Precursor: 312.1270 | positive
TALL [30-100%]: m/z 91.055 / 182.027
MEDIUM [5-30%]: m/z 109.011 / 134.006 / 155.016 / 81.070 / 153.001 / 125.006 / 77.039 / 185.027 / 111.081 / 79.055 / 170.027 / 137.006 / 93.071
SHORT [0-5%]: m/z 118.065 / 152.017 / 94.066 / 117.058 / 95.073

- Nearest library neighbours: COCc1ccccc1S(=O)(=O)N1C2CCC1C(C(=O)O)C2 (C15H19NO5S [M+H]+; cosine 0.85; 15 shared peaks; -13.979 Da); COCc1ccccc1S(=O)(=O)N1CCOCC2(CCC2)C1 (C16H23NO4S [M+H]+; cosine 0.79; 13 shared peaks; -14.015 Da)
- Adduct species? [M+H]+
- Which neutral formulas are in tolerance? C8H18F5N5S (-1.9 ppm), C15H21NO4S (+1.9 ppm), C8H16ClF2N9 (+3.9 ppm); 35 CHNOPSFCl formulas within 10 ppm
- What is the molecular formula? C15H21NO4S
- From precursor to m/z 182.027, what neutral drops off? C7H14O2
- SMILES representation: COCc1ccccc1S(=O)(=O)N1CC2(CCOCC2)C1
- Identify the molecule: 2-[2-(methoxymethyl)benzenesulfonyl]-7-oxa-2-azaspiro[3.5]nonane
- Which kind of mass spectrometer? Bruker timsTOF Pro 2
- Which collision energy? 40 eV
- CCS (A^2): 165.5
